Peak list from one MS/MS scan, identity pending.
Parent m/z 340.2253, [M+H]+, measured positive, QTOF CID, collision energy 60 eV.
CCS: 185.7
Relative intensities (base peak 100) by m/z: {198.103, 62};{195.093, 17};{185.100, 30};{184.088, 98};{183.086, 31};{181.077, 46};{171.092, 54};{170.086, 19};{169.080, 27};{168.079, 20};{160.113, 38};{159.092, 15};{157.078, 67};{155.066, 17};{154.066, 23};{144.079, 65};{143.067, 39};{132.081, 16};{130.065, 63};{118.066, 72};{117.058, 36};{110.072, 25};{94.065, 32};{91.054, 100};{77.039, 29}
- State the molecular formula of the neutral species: C18H25N7
- Predicted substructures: benzene ring; pyrazole
- Proposed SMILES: CCCc1c(NCc2nnnn2C(C)C)cnn1-c1ccccc1C
